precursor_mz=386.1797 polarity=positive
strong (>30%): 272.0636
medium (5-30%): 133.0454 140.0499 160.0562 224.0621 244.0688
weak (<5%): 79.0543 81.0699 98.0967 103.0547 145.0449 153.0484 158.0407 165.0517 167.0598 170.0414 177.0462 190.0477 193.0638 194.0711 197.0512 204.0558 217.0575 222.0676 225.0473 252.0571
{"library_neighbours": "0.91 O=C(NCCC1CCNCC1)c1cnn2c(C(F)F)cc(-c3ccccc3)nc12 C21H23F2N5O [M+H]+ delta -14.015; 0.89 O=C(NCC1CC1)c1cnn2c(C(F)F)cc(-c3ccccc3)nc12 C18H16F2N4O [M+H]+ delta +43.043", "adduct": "[M+H]+", "neutral_mass": "385.1714", "formula": "C20H21F2N5O", "fragments": "272.0636 C14H8F2N3O+; 244.0688 C13H8F2N3+; 224.0621 C13H7FN3+; 98.0967 C6H12N+", "smiles": "NCC1CCCCN1C(=O)c1cnn2c(-c3ccccc3)cc(C(F)F)nc12", "instrument": "Bruker timsTOF Pro 2", "collision_energy": "60 eV", "ccs": "198.3"}
